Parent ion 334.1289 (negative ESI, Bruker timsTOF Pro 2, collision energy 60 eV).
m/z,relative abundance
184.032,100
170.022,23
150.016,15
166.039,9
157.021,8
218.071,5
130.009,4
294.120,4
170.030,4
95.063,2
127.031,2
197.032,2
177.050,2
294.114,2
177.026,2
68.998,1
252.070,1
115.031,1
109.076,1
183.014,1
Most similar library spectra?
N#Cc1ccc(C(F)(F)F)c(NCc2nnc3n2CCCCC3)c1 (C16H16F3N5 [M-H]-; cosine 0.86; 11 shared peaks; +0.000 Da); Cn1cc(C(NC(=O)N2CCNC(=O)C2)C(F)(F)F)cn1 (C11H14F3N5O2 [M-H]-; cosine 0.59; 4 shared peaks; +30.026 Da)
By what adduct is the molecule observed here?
[M-H]-
Mass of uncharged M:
335.1358
Best-fit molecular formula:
C16H16F3N5
Major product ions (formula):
294.120 C15H15F3N3-; 170.022 C8H3F3N-; 157.021 C9H2FN2-; 150.016 C8H2F2N-; 130.009 C8HFN-
double_bond_equivalents:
10
Top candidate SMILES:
N#Cc1cc(NCc2nnc3n2CCCCC3)ccc1C(F)(F)F
